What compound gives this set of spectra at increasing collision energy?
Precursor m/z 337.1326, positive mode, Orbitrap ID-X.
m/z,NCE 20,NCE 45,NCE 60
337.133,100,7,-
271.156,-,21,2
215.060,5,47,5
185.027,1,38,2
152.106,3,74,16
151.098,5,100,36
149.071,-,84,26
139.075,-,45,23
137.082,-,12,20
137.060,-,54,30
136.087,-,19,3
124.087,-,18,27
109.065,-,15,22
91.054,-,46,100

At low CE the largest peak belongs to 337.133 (C15H21N4O3S+); by high CE, 91.054 (C7H7+) is largest.
Adduct	[M+H]+
Fragments	215.060 C7H11N4O2S+; 185.027 C8H9O3S+; 152.106 C7H12N4+; 151.098 C7H11N4+; 137.082 C6H9N4+; 136.087 C7H10N3+; 124.087 C6H10N3+; 109.065 C7H9O+
Formula	C15H20N4O3S
Smiles	COc1ccc(S(=O)(=O)NCc2nccc(N(C)C)n2)cc1C
